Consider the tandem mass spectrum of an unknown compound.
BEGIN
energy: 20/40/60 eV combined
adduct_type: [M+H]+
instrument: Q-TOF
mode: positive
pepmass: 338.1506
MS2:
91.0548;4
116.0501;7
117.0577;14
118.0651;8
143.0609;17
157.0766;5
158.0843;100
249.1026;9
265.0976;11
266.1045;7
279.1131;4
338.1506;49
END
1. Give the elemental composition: C19H19N3O3
2. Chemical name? N-methyl-2-{4-[(4-methylquinazolin-2-yl)methoxy]phenoxy}acetamide
3. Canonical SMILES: CNC(=O)COc1ccc(OCc2nc(C)c3ccccc3n2)cc1
